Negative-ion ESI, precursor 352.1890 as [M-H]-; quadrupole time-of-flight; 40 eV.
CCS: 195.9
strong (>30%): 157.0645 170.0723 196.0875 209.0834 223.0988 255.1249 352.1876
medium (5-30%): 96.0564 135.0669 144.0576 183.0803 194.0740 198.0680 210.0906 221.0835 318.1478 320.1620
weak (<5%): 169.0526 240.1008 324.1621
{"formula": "C18H23N7O", "groups": "methoxy; tertiary amine; pyridine; pyrrolidine; imidazole", "smiles": "CCn1ncnc1CN1CC(OC)CC1c1nc(-c2cccnc2)c[nH]1", "name": "3-{2-[(2S,4R)-1-[(1-ethyl-1H-1,2,4-triazol-5-yl)methyl]-4-methoxypyrrolidin-2-yl]-1H-imidazol-4-yl}pyridine"}
